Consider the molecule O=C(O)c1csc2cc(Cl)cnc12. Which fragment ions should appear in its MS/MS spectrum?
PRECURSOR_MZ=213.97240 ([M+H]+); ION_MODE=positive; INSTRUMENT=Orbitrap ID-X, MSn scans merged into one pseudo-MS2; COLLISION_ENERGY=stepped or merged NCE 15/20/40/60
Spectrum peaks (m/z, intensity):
68.97921 (17), 81.98706 (6), 123.99482 (19), 132.99801 (67, C7H3NS+), 167.96696 (35, C7H3ClNS+), 185.97756 (8, C7H5ClNOS+), 195.96176 (17, C8H3ClNOS+), 213.97211 (100, C8H5ClNO2S+)
